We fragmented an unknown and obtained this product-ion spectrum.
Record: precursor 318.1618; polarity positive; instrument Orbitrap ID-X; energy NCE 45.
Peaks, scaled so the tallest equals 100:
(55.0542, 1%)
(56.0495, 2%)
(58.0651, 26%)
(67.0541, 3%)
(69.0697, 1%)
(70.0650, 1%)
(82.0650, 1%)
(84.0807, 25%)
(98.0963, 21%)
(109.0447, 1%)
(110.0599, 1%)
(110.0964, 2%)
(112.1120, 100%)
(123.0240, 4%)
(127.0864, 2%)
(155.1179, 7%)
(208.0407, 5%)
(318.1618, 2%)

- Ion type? [M+H]+
- Fragment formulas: 112.1120 C7H14N+, 84.0807 C5H10N+, 58.0651 C3H8N+
- Formula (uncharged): C17H20FN3O2
- Groups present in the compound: amide; tertiary amine; benzene ring; pyrrolidine; aryl fluoride
- Compound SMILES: CCN1CCCC1CNC(=O)c1cc(-c2ccccc2F)on1
